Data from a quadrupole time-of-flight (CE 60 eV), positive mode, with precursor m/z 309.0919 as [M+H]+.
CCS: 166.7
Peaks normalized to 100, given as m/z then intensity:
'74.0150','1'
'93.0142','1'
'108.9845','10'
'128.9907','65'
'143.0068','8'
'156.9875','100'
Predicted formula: C14H14ClFN4O
Substructure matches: amide; benzene ring; pyrrolidine; aryl fluoride; aryl chloride
Inferred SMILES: c1c(F)ccc(C(=O)N2CCCC2Cn2ccnn2)c1Cl
